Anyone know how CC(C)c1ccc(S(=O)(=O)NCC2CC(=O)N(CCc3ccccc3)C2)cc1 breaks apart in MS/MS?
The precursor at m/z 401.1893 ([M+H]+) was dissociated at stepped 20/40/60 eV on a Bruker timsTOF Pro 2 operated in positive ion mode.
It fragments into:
<pre>
77.039   6 <C6H5+>
79.054   6 <C6H7+>
91.055   42 <C7H7+>
103.055   7 <C8H7+>
105.070   42 <C8H9+>
117.070   7 <C9H9+>
119.086   43 <C9H11+>
134.097   2 <C9H12N+>
147.092   9
167.053   3 <C9H11OS+>
183.048   10 <C9H11O2S+>
401.190   100 <C22H29N2O3S+>
</pre>
CCS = 197.5
